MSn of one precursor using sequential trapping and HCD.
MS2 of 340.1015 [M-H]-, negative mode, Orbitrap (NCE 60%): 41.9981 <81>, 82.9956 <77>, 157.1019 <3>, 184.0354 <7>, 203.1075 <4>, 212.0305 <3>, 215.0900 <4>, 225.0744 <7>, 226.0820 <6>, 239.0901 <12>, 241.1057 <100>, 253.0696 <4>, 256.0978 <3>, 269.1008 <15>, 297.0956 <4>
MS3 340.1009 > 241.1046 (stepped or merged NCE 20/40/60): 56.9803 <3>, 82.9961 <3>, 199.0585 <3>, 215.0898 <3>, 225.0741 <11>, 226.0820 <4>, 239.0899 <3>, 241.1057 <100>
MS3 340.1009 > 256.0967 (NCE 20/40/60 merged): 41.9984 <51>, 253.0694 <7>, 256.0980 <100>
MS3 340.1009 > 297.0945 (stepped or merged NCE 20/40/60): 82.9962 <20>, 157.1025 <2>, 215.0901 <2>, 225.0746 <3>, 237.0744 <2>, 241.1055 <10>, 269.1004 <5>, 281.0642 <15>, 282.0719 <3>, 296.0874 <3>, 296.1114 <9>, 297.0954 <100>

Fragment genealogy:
C19H18NO3S- -(C3HNO3)-> C16H17S-
C19H18NO3S- -(C4H4S)-> C15H14NO3-
C19H18NO3S- -(CHNO)-> C18H17O2S-
1. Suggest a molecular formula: C19H19NO3S
2. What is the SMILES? CC(C)(C)c1ccc(C2NC(=O)C(O)=C2C(=O)c2cccs2)cc1
